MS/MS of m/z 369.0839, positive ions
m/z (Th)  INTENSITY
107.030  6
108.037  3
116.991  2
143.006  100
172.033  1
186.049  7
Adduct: [M+H]+
Determine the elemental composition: C17H18ClFN2O2S
Canonical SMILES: O=S(=O)(c1ccccc1)N1CCN(Cc2c(F)cccc2Cl)CC1
Name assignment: 1-(benzenesulfonyl)-4-[(2-chloro-6-fluorophenyl)methyl]piperazine
Instrument: Bruker timsTOF Pro 2
Collision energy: 60 eV
Collision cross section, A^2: 178.2
